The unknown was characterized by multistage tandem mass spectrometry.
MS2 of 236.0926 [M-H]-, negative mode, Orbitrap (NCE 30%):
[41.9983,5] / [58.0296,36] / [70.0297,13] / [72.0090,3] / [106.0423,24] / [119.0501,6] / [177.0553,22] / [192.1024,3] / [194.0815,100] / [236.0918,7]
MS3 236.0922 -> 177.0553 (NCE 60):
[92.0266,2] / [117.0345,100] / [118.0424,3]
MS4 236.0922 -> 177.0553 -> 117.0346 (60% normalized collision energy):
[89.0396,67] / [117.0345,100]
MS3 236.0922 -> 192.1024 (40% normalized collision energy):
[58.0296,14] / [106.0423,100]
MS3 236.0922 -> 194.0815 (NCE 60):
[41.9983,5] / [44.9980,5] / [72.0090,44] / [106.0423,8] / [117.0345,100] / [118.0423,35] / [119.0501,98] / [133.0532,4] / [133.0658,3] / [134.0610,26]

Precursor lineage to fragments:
C12H14NO4- -(C2H5NO)-> C10H9O3- -(C2H4O2)-> C8H5O-
C12H14NO4- -(CO2)-> C11H14NO2-
C12H14NO4- -(C2H2O)-> C10H12NO3-
Question: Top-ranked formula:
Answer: C12H15NO4
Question: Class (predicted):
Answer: Organic acids and derivatives > Carboxylic acids and derivatives > Amino acids, peptides, and analogues
Question: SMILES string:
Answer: COc1ccc(CC(NC(C)=O)C(=O)O)cc1
Question: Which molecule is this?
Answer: 2-acetamido-3-(4-methoxyphenyl)propanoic Acid
